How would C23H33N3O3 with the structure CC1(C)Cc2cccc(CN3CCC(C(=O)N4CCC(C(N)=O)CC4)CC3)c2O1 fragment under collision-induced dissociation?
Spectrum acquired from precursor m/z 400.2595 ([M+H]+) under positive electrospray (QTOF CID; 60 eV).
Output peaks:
mz_values <- c(91.0553, 105.0707, 119.0498, 133.0656, 133.1022, 143.0863, 146.0732, 161.0967)
intensity_values <- c(38, 12, 100, 7, 7, 5, 4, 97)
